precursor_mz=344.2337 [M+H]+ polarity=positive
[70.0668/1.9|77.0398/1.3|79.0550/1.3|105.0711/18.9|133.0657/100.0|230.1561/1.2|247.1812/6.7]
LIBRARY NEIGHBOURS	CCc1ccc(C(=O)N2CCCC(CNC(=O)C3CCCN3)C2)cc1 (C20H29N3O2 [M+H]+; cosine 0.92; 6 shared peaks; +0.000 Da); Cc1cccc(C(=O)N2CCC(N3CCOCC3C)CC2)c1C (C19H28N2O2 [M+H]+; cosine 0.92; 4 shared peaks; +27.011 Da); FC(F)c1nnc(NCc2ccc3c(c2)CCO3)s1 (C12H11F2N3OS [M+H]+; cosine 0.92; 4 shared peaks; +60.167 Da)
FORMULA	C20H29N3O2
SMILES	Cc1cccc(C(=O)N2CCCC(CNC(=O)C3CCCN3)C2)c1C
NAME	N-{[1-(2,3-dimethylbenzoyl)piperidin-3-yl]methyl}pyrrolidine-2-carboxamide
INSTRUMENT	Bruker timsTOF Pro 2
COLLISION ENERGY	40 eV
CCS	183.2
